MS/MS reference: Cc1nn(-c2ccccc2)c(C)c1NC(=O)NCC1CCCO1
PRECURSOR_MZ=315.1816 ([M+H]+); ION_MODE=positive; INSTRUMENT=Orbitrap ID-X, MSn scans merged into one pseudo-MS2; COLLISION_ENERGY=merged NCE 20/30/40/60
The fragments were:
Low abundance (<5%): 53.039, 121.040, 122.047, 144.081, 315.182
Less abundant (5-30%): 85.065, 91.054, 102.091, 105.045, 143.060, 170.071, 171.079, 172.100, 202.123
Abundant (>30%): 51.023, 77.039, 95.049, 118.065, 171.092, 214.098
